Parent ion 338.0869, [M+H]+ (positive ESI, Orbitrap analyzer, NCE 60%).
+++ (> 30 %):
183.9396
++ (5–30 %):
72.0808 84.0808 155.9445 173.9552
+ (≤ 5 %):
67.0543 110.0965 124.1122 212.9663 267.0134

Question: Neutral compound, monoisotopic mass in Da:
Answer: 337.0790
Question: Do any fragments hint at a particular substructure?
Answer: 84.0808 = tetrahydropyridinium (piperidine type)
Question: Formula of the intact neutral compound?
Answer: C15H20BrN3O
Question: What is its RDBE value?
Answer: 7
Question: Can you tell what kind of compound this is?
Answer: Organoheterocyclic compounds > Pyridines and derivatives > Pyridinecarboxylic acids and derivatives
Question: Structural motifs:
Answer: amide; tertiary amine; pyridine; piperidine; pyrrolidine; aryl bromide
Question: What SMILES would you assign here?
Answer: O=C(c1cncc(Br)c1)N1CCC(N2CCCC2)CC1
